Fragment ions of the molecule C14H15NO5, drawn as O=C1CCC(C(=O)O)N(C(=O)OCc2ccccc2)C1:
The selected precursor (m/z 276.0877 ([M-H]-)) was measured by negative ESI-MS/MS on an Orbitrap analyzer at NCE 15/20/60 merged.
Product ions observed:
MID-SIZE PEAKS (5 to 30%):
41.9980 [CNO-]	81.0339 [C5H5O-]	96.0448 [C5H6NO-]	124.0397 [C6H6NO2-]	125.0237 [C6H5O3-]	135.0445 [C8H7O2-]	276.0870 [C14H14NO5-]
BIG PEAKS (over 30%):
168.0294 [C7H6NO4-]
